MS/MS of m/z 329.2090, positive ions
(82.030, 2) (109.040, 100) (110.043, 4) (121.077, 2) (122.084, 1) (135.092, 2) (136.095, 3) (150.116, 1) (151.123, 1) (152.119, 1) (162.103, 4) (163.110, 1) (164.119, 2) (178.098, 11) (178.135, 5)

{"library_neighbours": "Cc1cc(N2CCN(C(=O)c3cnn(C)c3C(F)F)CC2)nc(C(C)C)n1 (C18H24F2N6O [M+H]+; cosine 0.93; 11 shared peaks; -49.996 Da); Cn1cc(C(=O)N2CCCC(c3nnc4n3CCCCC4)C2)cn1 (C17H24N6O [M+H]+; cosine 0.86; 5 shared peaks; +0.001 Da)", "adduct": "[M+H]+", "neutral_mass": "328.2012", "formula": "C17H24N6O", "rdbe": "9", "smiles": "c1nn(C)cc1C(=O)N1CCN(c2cc(C)nc(C(C)C)n2)CC1", "instrument": "Bruker timsTOF Pro 2", "collision_energy": "60 eV", "ccs": "187.1"}
